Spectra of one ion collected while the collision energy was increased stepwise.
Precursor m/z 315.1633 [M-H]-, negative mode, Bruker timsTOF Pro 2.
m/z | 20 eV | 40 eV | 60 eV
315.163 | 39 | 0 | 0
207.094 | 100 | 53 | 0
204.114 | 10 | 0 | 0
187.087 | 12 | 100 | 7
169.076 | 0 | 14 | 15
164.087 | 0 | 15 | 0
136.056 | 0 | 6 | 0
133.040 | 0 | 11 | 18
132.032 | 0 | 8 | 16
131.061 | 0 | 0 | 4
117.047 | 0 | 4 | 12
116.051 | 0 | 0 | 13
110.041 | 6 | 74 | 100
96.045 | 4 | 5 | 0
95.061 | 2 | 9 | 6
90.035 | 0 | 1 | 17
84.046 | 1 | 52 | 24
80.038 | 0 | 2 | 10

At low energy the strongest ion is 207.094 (C11H12FN2O-), but at high energy 110.041 (C6H5FN-) outgrows it.
{"formula": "C17H21FN4O", "smiles": "CCc1cc(CNC(=O)C2CCN(c3ccccc3F)C2)[nH]n1"}
